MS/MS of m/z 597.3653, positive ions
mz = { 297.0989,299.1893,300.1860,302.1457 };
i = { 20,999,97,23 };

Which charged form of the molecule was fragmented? [2M+H]+. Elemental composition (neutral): C17H22N4O. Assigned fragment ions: 299.1893 C17H23N4O+. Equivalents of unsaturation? 9. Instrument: Bruker timsTOF Pro 2. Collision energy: 20 eV. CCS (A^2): 240.6.
